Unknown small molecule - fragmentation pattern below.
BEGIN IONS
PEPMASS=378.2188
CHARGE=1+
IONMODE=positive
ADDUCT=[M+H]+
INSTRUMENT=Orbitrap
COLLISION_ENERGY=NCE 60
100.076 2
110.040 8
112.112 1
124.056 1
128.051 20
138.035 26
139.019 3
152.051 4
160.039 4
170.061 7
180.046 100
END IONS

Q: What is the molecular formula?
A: C20H28FN3O3
Q: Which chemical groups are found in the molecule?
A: amide, tertiary amine, benzene ring, piperidine, morpholine, aryl fluoride
Q: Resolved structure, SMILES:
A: C1CN(CCC2CCN(C(=O)c3ccc(F)c(NC(C)=O)c3)CC2)CCO1
